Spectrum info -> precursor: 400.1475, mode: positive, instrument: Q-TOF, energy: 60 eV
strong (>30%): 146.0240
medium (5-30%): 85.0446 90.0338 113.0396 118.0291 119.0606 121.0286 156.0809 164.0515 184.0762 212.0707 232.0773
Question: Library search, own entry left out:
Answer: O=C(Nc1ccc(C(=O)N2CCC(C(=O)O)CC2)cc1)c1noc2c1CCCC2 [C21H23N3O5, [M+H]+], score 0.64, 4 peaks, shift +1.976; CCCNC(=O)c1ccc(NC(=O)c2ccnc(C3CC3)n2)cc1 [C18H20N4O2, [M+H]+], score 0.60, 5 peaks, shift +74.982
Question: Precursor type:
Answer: [M+H]+
Question: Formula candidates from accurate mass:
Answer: C21H19F2N3O3 (+1.9 ppm), C12H24F2N7O2PS (-3.9 ppm), C29H18FN (-5.3 ppm), C11H20ClF6N7 (+7.3 ppm); 134 CHNOPSFCl formulas within 10 ppm
Question: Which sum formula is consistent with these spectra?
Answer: C21H19F2N3O3
Question: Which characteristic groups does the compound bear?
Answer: amide; lactam; benzene ring
Question: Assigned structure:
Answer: CC(F)(F)C1(C(=O)Nc2ccc(C(=O)N3CC(=O)Nc4ccccc43)cc2)CC1
